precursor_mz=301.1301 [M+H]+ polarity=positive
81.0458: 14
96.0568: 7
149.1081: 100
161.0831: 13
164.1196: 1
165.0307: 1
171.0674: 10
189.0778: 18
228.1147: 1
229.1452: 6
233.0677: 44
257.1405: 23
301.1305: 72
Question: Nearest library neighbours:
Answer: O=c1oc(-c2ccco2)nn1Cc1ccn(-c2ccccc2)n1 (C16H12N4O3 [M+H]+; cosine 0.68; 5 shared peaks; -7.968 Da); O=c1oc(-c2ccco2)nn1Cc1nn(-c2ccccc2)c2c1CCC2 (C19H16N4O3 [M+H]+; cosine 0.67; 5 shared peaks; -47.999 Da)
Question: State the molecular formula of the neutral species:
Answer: C15H16N4O3
Question: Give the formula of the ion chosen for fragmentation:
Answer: C15H17N4O3+
Question: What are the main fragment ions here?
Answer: 257.1405 C14H17N4O+, 233.0677 C10H9N4O3+, 189.0778 C9H9N4O+, 149.1081 C9H13N2+, 81.0458 C4H5N2+
Question: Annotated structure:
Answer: O=c1oc(-c2ccco2)nn1Cc1ccn(C2CCCC2)n1
Question: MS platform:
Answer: Bruker timsTOF Pro 2
Question: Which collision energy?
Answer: 20 eV
Question: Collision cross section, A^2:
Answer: 169.5
